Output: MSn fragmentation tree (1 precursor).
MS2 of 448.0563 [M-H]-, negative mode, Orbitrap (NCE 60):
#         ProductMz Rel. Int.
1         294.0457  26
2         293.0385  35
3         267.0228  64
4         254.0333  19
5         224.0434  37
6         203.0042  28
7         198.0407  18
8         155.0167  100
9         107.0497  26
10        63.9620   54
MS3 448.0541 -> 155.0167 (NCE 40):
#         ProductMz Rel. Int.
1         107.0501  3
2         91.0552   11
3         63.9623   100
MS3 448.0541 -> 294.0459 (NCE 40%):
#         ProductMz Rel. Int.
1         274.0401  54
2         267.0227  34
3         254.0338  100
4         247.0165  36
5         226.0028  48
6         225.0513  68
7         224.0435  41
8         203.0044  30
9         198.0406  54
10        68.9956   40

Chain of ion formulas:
C18H12F6N3O2S- -(C11H5F6N3)-> C7H7O2S-
C18H12F6N3O2S- -(C7H6O2S)-> C11H6F6N3-
Question: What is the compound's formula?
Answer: C18H13F6N3O2S
Question: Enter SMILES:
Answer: Cc1ccc(S(=O)(=O)Nc2ccc(-n3nc(C(F)(F)F)cc3C(F)(F)F)cc2)cc1
Question: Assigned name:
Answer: Pyr10
